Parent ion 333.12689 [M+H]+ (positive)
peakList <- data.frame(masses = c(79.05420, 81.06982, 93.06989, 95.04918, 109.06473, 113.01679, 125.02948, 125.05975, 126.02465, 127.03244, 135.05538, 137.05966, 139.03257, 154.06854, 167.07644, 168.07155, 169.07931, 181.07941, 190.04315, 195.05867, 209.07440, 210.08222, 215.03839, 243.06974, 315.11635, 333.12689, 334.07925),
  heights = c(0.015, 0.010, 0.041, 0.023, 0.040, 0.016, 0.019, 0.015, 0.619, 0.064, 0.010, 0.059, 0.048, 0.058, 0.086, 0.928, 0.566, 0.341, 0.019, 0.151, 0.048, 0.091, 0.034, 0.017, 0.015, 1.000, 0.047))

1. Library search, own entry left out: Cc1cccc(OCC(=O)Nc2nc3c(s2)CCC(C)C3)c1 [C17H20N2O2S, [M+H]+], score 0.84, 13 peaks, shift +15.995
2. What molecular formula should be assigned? C17H20N2O3S
3. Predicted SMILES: COc1ccc(OCC(=O)Nc2nc3c(s2)CC(C)CC3)cc1
4. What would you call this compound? 2-(4-methoxyphenoxy)-N-(6-methyl-4,5,6,7-tetrahydro-1,3-benzothiazol-2-yl)acetamide
5. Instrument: Orbitrap ID-X
6. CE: merged NCE 20/45/60
